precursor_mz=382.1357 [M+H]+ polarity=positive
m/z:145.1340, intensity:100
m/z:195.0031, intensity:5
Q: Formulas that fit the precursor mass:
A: C18H24ClN3O2S (+1.7 ppm), C17H29Cl2NO2S (-3.1 ppm), C16H15N9O3 (-3.6 ppm), C12H25F2NO8S (+4.0 ppm), C15H24FNO7S (+7.0 ppm); 114 CHNOPSFCl formulas within 10 ppm
Q: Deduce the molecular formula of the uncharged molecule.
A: C18H24ClN3O2S
Q: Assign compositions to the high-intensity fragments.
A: 195.0031 C10H8ClS+, 145.1340 C7H17N2O+
Q: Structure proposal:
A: Cc1c(CNC(=O)N2CCN(CC(C)O)CC2)sc2ccc(Cl)cc12
Q: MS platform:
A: Bruker timsTOF Pro 2
Q: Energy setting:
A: 20 eV
Q: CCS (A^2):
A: 183.7
